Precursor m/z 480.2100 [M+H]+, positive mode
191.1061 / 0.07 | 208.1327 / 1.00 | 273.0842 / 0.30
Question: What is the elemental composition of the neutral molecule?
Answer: C24H28F3N3O4
Question: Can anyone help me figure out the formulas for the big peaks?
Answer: 273.0842 C12H12F3N2O2+, 208.1327 C12H18NO2+, 191.1061 C12H15O2+
Question: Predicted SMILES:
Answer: COc1ccc(C2CCCN2C(=O)Nc2cc(C(F)(F)F)ccc2N2CCOCC2)cc1OC
Question: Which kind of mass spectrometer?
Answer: Orbitrap ID-X
Question: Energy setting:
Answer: NCE 20
